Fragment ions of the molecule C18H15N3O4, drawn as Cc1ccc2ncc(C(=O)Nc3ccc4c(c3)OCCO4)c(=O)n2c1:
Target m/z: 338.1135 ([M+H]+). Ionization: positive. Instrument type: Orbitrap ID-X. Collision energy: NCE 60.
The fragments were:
> 68.0491 7
> 92.0493 4 "C6H6N+"
> 110.0596 100 "C6H8NO+"
> 119.0601 31 "C7H7N2+"
> 137.0706 40
> 161.0706 6 "C9H9N2O+"
> 178.0497 6 "C9H8NO3+"
> 187.0503 12 "C10H7N2O2+"
> 204.0293 5
> 205.0609 19
> 220.0605 40
